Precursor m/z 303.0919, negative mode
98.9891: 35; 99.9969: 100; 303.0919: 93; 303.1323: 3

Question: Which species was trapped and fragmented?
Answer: [M-H]-
Question: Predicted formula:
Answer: C14H16N4O2S
Question: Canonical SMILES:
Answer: Cc1ccc(C(c2sc3ncnn3c2O)N2CCCC2)o1
Question: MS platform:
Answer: Orbitrap ID-X
Question: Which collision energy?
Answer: 20% (normalized)
